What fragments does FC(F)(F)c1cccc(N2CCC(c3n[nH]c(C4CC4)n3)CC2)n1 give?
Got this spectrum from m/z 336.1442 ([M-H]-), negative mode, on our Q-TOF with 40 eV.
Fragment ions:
major (above 30% of base peak):
161.033 [C6H4F3N2-], 162.104 [C9H12N3-]
moderate (5-30%):
91.030 [C5H3N2-], 147.081 [C8H9N3-], 174.103 [C10H12N3-], 336.146 [C16H17F3N5-]
minor (below 5%):
160.087 [C9H10N3-], 187.048 [C8H6F3N2-]
